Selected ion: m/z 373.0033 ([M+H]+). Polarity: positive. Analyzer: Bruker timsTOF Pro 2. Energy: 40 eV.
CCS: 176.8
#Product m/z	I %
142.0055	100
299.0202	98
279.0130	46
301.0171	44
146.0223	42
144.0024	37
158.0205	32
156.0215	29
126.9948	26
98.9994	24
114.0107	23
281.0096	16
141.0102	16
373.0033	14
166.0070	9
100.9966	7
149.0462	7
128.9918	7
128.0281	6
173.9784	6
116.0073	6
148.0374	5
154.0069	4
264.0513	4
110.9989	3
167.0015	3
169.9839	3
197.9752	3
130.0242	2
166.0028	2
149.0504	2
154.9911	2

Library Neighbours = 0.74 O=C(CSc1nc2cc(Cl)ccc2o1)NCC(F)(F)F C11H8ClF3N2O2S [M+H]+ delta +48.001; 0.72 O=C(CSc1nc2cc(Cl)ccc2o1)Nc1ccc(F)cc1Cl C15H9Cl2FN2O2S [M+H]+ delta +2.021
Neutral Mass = 371.9947
Candidate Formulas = C11H11Cl2F5O4 (+1.5 ppm), C15H8ClF3N2O2S (+3.5 ppm), C13H4F4N4O3S (+5.4 ppm), C11H11ClF2N2O6S (-9.2 ppm), C12H9N2O10P (-9.3 ppm); 189 CHNOPSFCl formulas within 10 ppm
Formula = C15H8ClF3N2O2S
Smiles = O=C(CSc1nc2cc(Cl)ccc2o1)Nc1ccc(F)c(F)c1F
